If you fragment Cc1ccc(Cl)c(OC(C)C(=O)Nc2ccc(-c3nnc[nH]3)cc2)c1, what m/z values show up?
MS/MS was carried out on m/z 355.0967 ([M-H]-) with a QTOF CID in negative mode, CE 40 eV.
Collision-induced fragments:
**+++ (30-100%)** 141.0115 [C7H6ClO-]
**++ (5-30%)** 158.0596 [C10H8NO-], 170.0485, 213.0789 [C11H9N4O-], 171.0566, 198.0543, 170.0724, 283.0760 [C15H12ClN4-]
